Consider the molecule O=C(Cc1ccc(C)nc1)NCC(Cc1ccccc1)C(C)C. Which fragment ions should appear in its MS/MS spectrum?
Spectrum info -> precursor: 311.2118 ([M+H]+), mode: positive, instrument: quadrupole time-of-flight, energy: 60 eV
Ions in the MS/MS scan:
77.039:5 79.055:6 91.055:6 92.050:10 106.066:44 107.073:100 121.077:3 134.061:53 151.087:4 205.134:20
Collision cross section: 180.6
